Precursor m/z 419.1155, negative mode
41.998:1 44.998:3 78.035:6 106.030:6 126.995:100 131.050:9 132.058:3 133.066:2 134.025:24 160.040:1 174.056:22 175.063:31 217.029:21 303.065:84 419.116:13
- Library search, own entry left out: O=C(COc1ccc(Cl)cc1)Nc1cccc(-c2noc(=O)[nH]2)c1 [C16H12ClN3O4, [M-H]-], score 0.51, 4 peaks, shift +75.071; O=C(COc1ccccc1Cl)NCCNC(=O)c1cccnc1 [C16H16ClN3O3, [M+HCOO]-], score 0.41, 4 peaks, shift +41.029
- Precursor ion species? [M-H]-
- Monoisotopic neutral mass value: 420.1241
- Which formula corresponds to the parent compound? C24H21ClN2O3
- Fragment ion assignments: 303.065 C16H14ClNO3-; 134.025 C7H4NO2-; 126.995 C6H4ClO-
- Unsaturation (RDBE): 15
- Can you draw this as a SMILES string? CC(C)(Oc1ccc(Cl)cc1)C(=O)Nc1ccc(OCc2ccc(C#N)cc2)cc1
- Structure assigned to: AMPK activator 4
- Instrument: Orbitrap ID-X, MSn scans merged into one pseudo-MS2
- Which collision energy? merged NCE 15/20/40/60
